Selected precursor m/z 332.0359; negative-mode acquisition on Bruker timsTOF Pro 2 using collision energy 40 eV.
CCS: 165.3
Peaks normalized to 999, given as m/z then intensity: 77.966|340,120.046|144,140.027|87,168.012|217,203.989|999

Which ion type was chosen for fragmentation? [M-H]-. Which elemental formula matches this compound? C13H16ClNO5S. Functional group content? carboxylic acid; sulfonamide; benzene ring; aryl chloride. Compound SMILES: Cc1cccc(Cl)c1S(=O)(=O)NC1(CC(=O)O)CCOC1.
